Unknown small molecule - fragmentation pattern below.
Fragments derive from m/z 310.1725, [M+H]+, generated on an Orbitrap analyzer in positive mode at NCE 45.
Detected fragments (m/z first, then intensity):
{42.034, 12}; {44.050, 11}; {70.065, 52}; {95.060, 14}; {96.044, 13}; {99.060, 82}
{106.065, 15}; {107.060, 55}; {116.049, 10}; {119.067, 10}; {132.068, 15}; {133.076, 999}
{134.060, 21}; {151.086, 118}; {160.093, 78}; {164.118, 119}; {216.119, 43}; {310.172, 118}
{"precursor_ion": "C16H22F2N3O+", "formula": "C16H21F2N3O", "rdbe": "7", "smiles": "c1ccnc(N2CC(N(C)C(=O)C3CCC(F)(F)CC3)C2)c1"}
